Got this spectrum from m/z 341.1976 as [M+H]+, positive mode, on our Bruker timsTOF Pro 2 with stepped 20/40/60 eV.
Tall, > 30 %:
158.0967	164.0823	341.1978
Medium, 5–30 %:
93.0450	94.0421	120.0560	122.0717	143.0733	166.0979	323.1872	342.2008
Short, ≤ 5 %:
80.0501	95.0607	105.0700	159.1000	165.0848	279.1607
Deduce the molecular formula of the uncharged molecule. C19H24N4O2. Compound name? N-(2,5-diethylphenyl)-2-(morpholin-4-yl)pyrimidine-4-carboxamide. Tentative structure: CCc1ccc(CC)c(NC(=O)c2ccnc(N3CCOCC3)n2)c1.
